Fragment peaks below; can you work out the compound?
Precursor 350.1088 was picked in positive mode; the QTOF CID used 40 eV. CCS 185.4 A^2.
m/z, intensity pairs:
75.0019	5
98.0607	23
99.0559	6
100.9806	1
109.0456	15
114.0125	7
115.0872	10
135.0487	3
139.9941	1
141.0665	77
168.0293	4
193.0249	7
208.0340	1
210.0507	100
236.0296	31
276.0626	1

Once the [M+H]+ adduct is accounted for, M = 350.1088 - 1.0073 = 349.1015 Da.
Of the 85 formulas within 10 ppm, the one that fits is C15H16FN5O2S (+1.9 ppm, RDBE 10).
Main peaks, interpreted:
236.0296 C10H7FN3OS+, loss of C5H10N2O
210.0507 C9H9FN3S+, loss of C6H8N2O2
141.0665 C6H9N2O2+, loss of C9H8FN3S
109.0456 C7H6F+, loss of C8H11N5O2S; fluorobenzyl
98.0607 C5H8NO+, loss of C10H9FN4OS
Fragment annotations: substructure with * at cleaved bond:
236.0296 *C(=O)Nc1nnc(Cc2cccc(F)c2)s1
210.0507 *Nc1nnc(Cc2cccc(F)c2)s1
141.0665 *C(=O)NC1CC(=O)N(C)C1
109.0456 *Cc1cccc(F)c1
Hence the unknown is CN1CC(NC(=O)Nc2nnc(Cc3cccc(F)c3)s2)CC1=O, corresponding to C15H16FN5O2S.
